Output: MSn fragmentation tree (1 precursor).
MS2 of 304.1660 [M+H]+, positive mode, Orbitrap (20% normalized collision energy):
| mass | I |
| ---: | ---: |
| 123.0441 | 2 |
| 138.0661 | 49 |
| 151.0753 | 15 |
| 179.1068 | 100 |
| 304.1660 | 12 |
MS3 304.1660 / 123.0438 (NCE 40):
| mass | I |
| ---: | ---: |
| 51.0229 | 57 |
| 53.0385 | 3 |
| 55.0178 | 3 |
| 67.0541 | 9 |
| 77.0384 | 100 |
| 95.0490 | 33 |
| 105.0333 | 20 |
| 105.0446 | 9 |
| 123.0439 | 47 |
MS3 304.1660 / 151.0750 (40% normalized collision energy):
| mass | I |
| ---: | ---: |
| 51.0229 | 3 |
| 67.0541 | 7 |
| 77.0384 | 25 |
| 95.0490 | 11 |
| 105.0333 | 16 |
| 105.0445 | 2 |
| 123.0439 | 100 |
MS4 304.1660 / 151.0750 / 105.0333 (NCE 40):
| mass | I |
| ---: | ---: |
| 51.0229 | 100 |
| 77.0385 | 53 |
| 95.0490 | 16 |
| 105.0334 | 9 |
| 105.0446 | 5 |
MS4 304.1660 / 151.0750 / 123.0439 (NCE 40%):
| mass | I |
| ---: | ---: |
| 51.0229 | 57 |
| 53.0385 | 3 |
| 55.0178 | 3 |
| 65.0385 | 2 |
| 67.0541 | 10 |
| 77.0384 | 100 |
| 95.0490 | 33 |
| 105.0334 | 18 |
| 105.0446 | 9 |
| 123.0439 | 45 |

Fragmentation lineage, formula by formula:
C16H22N3O3+, minus C7H11N3O gives C9H11O2+, minus C2H6O gives C7H5O+
C16H22N3O3+, minus C7H11N3O gives C9H11O2+, minus C2H4 gives C7H7O2+
Formula: C16H21N3O3
Smiles: CCOc1ccc(CNc2nc(=O)cc(C)[nH]2)cc1OCC
